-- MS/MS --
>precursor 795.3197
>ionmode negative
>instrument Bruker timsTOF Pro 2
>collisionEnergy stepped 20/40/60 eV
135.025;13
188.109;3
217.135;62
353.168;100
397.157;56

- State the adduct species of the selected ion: [2M-H]-
- What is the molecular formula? C22H23FN2O4
- Ion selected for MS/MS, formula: C44H45F2N4O8-
- Compound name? (2S)-2-({1-[2-(4-fluorophenyl)acetyl]piperidin-3-yl}formamido)-2-phenylacetic acid
- Identify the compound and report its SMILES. O=C(NC(C(=O)O)c1ccccc1)C1CCCN(C(=O)Cc2ccc(F)cc2)C1
